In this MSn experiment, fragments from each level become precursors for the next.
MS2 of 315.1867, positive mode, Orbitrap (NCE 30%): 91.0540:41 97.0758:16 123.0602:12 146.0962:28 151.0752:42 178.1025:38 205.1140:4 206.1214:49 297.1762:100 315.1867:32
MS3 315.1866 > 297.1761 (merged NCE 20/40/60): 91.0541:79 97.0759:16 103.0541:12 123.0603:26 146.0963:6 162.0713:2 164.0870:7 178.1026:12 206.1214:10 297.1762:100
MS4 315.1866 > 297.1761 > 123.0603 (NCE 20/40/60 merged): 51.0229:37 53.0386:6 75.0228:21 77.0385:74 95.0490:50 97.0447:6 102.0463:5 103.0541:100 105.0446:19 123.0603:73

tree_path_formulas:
C19H24FN2O+ -(H2O)-> C19H22FN2+ -(C11H14N2)-> C8H8F+
How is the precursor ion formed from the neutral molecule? [M+H]+. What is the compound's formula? C19H23FN2O. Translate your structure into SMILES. OC(CN1CCN(Cc2ccccc2)CC1)c1ccc(F)cc1.
